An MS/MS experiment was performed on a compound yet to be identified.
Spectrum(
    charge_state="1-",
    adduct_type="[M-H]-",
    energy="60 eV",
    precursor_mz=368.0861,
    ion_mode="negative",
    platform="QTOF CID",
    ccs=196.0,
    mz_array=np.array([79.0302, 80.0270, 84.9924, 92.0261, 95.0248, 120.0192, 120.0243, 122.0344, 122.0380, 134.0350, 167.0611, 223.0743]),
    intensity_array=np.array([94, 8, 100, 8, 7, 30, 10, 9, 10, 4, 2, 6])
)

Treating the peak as [M-H]- leaves a neutral of 368.0861 + 1.0073 = 369.0934 Da.
Q: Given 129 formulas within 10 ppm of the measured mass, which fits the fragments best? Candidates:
C10H16FN5O9 +0.5 ppm, 100%
C16H14F3N3O4 -0.7 ppm, 100%
C14H19N5O3S2 +1.2 ppm, 100%
Although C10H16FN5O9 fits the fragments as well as C16H14F3N3O4 does, the formula is C16H14F3N3O4 (-0.7 ppm, RDBE 10).
Fragment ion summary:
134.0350 C6H4N3O-, loss of C10H9F3O3
122.0344 C5H4N3O-, loss of C11H9F3O3
120.0192 C5H2N3O-, loss of C11H11F3O3
95.0248 C4H3N2O-, loss of C12H10F3NO3
79.0302 C4H3N2-, loss of C12H10F3NO4
Substructure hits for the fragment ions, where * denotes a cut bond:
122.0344 *NC(=O)c1cnc(*)cn1
120.0192 *NC(=O)c1cnc(*)cn1
79.0302 *c1cnc(*)cn1
We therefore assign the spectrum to CC(C)(NC(=O)c1cnc(C(=O)O)cn1)c1ccc(OC(F)(F)F)cc1, a compound of formula C16H14F3N3O4.
